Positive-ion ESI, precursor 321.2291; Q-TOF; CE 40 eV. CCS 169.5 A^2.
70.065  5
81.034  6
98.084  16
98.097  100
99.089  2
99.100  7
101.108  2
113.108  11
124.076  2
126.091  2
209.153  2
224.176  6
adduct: [M+H]+
formula: C17H28N4O2
rdbe: 6
groups: tertiary amine, urea, piperidine, piperazine, furan
smiles: CN1CCN(CC2CCN(C(=O)NCc3ccoc3)CC2)CC1
